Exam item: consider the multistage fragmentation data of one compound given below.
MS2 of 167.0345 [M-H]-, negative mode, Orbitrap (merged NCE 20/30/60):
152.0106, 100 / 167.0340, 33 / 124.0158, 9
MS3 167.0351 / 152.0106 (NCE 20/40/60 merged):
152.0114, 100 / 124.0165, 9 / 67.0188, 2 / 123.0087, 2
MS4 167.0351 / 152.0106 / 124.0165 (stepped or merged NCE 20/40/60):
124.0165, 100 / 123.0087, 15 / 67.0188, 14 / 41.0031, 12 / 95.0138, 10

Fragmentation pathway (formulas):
C8H7O4-, minus CH3 gives C7H4O4-, minus CO gives C6H4O3-
- Composition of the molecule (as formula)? C8H8O4
- Candidate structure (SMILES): COc1cc(C=O)cc(O)c1O
- State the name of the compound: 3,4-Dihydroxy-5-methoxybenzaldehyde
